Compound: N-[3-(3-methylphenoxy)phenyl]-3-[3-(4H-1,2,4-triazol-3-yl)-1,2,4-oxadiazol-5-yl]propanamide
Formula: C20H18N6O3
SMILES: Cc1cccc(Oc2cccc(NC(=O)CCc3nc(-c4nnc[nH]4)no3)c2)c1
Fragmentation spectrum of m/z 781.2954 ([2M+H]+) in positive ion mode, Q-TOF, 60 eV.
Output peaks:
strong (>30%): 110.046 [C3H4N5+] 121.051 164.057 [C6H6N5O+] 192.053 [C7H6N5O2+]
medium (5-30%): 200.107 [C13H14NO+]
weak (<5%): 135.031 [C5H3N4O+] 146.047 [C6H4N5+]
CCS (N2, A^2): 252.1
